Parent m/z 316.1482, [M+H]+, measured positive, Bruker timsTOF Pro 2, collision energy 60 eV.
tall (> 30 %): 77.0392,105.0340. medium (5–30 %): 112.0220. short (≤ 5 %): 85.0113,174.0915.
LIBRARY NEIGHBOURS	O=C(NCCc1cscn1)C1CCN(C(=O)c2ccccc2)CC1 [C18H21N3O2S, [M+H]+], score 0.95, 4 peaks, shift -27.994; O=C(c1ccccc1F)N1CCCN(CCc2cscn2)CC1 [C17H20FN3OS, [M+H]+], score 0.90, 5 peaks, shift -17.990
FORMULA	C17H21N3OS
FRAGMENTS	112.0220 C5H6NS+, 105.0340 C7H5O+, 77.0392 C6H5+
SMILES	c1cccc(C(=O)N2CCCN(CCc3cscn3)CC2)c1
